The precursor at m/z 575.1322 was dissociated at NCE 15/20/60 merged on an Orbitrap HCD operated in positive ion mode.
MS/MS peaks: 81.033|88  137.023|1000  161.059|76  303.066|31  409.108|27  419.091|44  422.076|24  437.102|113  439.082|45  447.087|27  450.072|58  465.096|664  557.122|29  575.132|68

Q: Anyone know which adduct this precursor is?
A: [M+H-H2O]+
Q: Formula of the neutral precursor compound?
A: C34H24O10
Q: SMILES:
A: CC12CC(c3ccc(O)cc3O1)C13OC1(c1ccc(O)cc1O)Oc1cc(-c4cc5ccc(O)cc5o4)cc(O)c1C3C2=O
Q: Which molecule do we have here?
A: Mulberrofuran q
